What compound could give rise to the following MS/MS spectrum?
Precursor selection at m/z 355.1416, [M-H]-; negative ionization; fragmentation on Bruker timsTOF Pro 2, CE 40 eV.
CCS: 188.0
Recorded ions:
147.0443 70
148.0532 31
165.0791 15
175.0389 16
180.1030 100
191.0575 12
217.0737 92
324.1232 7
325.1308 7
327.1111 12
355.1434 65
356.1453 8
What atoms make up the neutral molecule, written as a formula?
C18H20N4O4
Annotation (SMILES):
COCc1ccc(C2CCCN2C(=O)c2cnc3c(cnn3C)c2O)o1
